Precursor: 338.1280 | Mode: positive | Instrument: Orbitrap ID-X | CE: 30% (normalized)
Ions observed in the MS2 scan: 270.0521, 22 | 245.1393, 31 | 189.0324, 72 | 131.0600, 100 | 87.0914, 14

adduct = [M+H]+
neutral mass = 337.1209
candidate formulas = C14H19N5O3S (-0.4 ppm), C13H21ClFN3O4 (+0.8 ppm), C10H23F3N3O2PS (+1.9 ppm), C10H22ClF2N3O5 (-2.6 ppm), C14H17ClFN7 (-3.2 ppm); 29 CHNOPSFCl formulas within 5 ppm
formula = C14H19N5O3S
smiles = N1(C(=O)Cc2c[nH]c3ncccc23)CCN(S(=O)(=O)NC)CC1
